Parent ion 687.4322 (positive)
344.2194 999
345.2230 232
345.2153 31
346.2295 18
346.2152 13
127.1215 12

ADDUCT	[2M+H]+
NEUTRAL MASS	343.2121
FORMULA	C17H25N7O
SMILES	Cc1ccc(NC(=O)C(C)N2CCN(C)CC2)cc1-n1nnnc1C
NAME	N-[4-methyl-3-(5-methyl-1H-1,2,3,4-tetrazol-1-yl)phenyl]-2-(4-methylpiperazin-1-yl)propanamide
INSTRUMENT	Bruker timsTOF Pro 2
COLLISION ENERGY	20 eV
CCS	256.0
